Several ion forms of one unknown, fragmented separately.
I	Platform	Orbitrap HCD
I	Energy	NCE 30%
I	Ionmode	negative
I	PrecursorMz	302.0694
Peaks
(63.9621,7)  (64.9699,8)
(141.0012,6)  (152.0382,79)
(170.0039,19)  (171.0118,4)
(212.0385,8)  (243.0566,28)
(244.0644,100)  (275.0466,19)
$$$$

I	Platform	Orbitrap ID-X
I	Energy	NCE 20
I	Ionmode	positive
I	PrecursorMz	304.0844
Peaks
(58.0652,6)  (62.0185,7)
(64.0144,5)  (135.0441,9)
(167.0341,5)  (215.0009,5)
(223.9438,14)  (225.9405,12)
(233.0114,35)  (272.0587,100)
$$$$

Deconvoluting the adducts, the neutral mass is 303.0767 from 302.0694 as [M-H]-; 303.0771 from 304.0844 as [M+H]+.
Question: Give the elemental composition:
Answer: C12H17NO6S
Question: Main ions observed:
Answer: from the [M+H]+ precursor, 272.0587 C11H14NO5S+, 215.0009 C8H7O5S+, 135.0441 C8H7O2+, 58.0652 C3H8N+
Question: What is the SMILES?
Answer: COCCN(C)S(=O)(=O)c1ccc(C(=O)O)cc1OC
